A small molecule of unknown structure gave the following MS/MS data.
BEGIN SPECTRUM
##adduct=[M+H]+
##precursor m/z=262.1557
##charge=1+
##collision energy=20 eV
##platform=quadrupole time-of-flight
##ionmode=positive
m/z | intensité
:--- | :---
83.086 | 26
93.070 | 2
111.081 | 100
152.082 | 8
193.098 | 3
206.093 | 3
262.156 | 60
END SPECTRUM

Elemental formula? C14H19N3O2. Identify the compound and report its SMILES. c1(-c2coc(CCC)n2)noc(C2CC2CCC)n1. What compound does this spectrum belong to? 3-(2-propyl-1,3-oxazol-4-yl)-5-[(1R,2R)-2-propylcyclopropyl]-1,2,4-oxadiazole.
